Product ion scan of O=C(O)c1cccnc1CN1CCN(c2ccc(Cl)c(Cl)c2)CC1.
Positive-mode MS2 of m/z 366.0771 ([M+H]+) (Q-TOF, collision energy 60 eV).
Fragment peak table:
strong (>30%): 188.0040 [C8H8Cl2N+] 171.9720 [C7H4Cl2N+]
medium (5-30%): 200.0033 [C9H8Cl2N+] 228.0221 152.0268 [C8H7ClN+] 153.0346 144.9611 [C6H3Cl2+] 108.0449 [C6H6NO+] 92.0500 [C6H6N+] 136.0398 [C7H6NO2+] 80.0499 [C5H6N+] 118.0655 [C8H8N+]
weak (<5%): 164.0264 [C9H7ClN+] 212.9989 [C9H7Cl2N2+] 120.0460 [C7H6NO+]
